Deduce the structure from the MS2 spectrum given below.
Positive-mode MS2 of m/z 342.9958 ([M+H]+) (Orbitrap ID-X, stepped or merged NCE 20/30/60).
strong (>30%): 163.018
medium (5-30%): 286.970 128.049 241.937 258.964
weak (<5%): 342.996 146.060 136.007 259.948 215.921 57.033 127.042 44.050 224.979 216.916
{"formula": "C12H12BrClN4O", "rdbe": "8", "groups": "amide, benzene ring, aryl chloride, aryl bromide", "smiles": "CCC(=O)NCc1cn(-c2ccc(Br)cc2Cl)nn1"}
